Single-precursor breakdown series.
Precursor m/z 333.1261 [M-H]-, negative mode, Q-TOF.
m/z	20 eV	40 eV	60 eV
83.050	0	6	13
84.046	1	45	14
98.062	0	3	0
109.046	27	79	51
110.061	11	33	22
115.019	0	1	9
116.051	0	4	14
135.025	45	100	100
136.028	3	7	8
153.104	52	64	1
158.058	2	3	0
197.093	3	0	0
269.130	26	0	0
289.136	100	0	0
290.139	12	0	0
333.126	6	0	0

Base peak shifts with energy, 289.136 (C16H18FN2O2-) first, then 135.025 (C8H4FO-) at the top of the ramp.
formula: C17H19FN2O4
smiles: O=C(Cc1ccccc1F)N1CCN(C(=O)C2(C(=O)O)CC2)CC1
